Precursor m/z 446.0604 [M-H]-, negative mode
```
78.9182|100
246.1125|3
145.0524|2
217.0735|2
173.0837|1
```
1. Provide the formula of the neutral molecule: C21H22BrNO5
2. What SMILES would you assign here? CCOC(=O)C1=C(CC)NC2=C(C(=O)CCC2)C1c1cc2c(cc1Br)OCO2
3. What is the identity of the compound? ethyl 4-(6-bromo-1,3-benzodioxol-5-yl)-2-ethyl-5-oxo-1,4,5,6,7,8-hexahydro-3-quinolinecarboxylate
4. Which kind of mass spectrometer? Orbitrap ID-X
5. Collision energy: NCE 60
